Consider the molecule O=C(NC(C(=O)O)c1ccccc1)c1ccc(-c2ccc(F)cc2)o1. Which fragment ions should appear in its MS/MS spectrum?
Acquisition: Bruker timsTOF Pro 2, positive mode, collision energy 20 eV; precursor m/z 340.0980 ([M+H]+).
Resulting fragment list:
106.0660:9 133.0454:2 135.0447:6 189.0352:100 206.0620:11 251.0871:2 294.0928:21 297.0932:3
CCS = 179.8
